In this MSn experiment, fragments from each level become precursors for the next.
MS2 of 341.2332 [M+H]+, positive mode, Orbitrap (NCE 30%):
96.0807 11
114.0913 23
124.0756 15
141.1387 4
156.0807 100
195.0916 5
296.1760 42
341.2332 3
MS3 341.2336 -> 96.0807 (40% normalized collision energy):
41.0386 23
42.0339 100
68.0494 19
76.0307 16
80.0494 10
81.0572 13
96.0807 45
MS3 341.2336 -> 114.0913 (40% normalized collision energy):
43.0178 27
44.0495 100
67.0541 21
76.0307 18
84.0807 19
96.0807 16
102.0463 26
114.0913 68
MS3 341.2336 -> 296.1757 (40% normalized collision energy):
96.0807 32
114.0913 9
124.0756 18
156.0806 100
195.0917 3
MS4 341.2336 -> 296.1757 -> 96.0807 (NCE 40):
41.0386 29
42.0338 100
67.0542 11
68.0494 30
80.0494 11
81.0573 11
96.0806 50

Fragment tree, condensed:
C20H29N4O+ -(C14H19N3O)-> C6H10N+
C20H29N4O+ -(C14H17N3)-> C6H12NO+
C20H29N4O+ -(C2H7N)-> C18H22N3O+ -(C12H12N2O)-> C6H10N+
- Molecular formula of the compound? C20H28N4O
- Canonical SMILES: CN(C)C1CCCN(CC(=O)NCCc2cccc3cccnc23)C1
